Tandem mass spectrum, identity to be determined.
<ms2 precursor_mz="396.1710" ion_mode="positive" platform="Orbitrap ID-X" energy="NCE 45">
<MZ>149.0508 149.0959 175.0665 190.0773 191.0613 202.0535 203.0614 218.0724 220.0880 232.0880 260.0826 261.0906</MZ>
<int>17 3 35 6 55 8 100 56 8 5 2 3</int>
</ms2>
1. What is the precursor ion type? [M+H]+
2. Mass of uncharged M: 395.1645
3. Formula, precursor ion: C22H23FN3O3+
4. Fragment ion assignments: 220.0880 C11H11FN3O+; 218.0724 C11H9FN3O+; 203.0614 C11H8FN2O+; 202.0535 C11H7FN2O+; 191.0613 C10H8FN2O+; 190.0773 C10H9FN3+; 175.0665 C10H8FN2+; 149.0508 C8H6FN2+
5. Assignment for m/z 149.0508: C8H6FN2+
6. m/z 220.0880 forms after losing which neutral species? C11H12O2
7. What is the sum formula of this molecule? C22H22FN3O3
8. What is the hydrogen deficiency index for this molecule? 13
9. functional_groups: amide, benzene ring, pyridine, pyrimidine, aryl fluoride
10. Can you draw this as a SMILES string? c1cc(OCC(=O)N2CCc3nc4ccc(F)cn4c(=O)c3C2)ccc1C(C)C
